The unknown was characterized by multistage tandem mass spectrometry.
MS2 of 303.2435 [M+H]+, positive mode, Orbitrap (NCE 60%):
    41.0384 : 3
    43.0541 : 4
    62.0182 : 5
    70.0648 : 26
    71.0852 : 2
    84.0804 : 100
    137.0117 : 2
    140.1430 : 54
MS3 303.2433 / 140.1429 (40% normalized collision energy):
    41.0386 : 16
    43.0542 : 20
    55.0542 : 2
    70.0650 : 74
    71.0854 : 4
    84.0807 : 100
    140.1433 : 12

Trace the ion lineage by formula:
C19H31N2O+, minus C10H13NO gives C9H18N+
Question: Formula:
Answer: C19H30N2O
Question: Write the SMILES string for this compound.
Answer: Cc1cc(C)c(NC(=O)C2CCCN2CCC(C)C)c(C)c1
